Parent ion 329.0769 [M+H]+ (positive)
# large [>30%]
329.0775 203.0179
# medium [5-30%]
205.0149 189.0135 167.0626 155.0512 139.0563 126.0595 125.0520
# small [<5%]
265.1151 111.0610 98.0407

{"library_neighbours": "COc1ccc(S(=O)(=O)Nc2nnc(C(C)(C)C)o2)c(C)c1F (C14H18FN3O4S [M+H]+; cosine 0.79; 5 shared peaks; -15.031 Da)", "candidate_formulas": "C14H14F2N2O3S (+0.9 ppm), C10H18Cl2N4O4 (-2.7 ppm), C12H18ClFO7 (-8.8 ppm); 92 CHNOPSFCl formulas within 10 ppm", "formula": "C14H14F2N2O3S", "rdbe": "8", "smiles": "COc1ccc(S(=O)(=O)N(C)c2ncccc2F)c(C)c1F", "instrument": "Bruker timsTOF Pro 2", "collision_energy": "20 eV", "ccs": "165.6"}
